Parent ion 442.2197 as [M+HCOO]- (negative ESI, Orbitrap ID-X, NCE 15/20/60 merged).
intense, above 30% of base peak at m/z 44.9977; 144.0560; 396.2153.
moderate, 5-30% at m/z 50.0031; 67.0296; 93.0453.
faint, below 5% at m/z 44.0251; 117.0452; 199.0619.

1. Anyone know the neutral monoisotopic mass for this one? 397.2226
2. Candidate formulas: C25H29F2NO (-0.6 ppm), C28H28FN (+2.3 ppm), C20H27N7O2 (-2.8 ppm); 27 CHNOPSFCl formulas within 5 ppm
3. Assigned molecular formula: C20H27N7O2
4. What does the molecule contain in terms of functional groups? amide, tertiary amine, urea, pyridine, piperazine, pyrrolidine, imidazole
5. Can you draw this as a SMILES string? O=C(CN1CCN(C(=O)NCc2cccnc2-n2ccnc2)CC1)N1CCCC1
